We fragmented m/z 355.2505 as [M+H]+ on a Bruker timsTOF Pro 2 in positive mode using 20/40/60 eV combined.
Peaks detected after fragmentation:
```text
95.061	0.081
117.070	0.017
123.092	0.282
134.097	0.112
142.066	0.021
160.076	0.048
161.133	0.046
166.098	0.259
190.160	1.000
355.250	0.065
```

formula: C21H30N4O
fragments: 190.160 C13H20N+, 166.098 C8H12N3O+, 161.133 C12H17+, 160.076 C10H10NO+, 134.097 C9H12N+, 123.092 C7H11N2+, 95.061 C5H7N2+
name: 7-tert-butyl-N-[1-(5-methyl-1H-pyrazol-3-yl)propan-2-yl]-1,2,3,4-tetrahydroisoquinoline-2-carboxamide
smiles: Cc1cc(CC(C)NC(=O)N2CCc3ccc(C(C)(C)C)cc3C2)n[nH]1
